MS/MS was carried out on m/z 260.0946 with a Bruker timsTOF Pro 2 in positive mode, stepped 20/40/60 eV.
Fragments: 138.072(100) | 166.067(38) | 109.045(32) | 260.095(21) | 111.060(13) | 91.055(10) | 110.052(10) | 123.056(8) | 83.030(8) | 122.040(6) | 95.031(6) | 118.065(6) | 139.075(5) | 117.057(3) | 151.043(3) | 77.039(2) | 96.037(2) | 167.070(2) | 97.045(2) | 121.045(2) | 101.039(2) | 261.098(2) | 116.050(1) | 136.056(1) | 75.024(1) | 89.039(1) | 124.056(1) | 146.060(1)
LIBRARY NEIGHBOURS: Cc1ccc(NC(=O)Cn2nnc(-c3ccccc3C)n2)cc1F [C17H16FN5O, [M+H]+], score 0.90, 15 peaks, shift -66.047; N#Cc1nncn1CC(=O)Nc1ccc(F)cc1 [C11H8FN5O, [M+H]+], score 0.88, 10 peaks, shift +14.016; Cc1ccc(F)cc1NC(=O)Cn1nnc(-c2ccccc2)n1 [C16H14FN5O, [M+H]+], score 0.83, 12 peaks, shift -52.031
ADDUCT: [M+H]+
CANDIDATE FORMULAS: C12H10FN5O (+1.5 ppm), C11H17NO4S (-2.0 ppm), C15H9N5 (+5.9 ppm); 24 CHNOPSFCl formulas within 10 ppm
FORMULA: C12H10FN5O
PRECURSOR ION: C12H11FN5O+
SMILES: Cc1ccc(NC(=O)Cn2cnnc2C#N)cc1F
